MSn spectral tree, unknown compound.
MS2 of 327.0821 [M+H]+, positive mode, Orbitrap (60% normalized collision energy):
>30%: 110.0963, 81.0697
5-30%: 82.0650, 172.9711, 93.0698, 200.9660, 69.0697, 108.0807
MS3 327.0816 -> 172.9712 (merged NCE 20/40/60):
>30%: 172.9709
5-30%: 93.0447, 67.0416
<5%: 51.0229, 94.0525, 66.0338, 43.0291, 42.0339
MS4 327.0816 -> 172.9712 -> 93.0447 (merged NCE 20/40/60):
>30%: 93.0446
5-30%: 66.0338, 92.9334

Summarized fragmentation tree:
C13H20BrN4O+ -(C8H14N2O)-> C5H6BrN2+ -(BrH)-> C5H5N2+
What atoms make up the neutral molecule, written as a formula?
C13H19BrN4O
Output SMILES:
Cn1ncc(Br)c1CC(=O)NC12CCCC1NCC2
